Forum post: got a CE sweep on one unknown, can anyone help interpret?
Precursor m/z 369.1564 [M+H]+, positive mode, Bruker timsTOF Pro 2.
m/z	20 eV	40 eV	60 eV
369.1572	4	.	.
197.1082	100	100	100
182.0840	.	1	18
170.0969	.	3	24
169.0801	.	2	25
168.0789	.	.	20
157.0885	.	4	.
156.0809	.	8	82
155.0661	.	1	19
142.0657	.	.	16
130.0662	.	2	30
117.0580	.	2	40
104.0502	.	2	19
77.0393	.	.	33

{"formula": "C19H20N4O4", "smiles": "O=C1NC(=O)C(CCC(=O)OCc2nn(-c3ccccc3)c3c2CCC3)N1"}
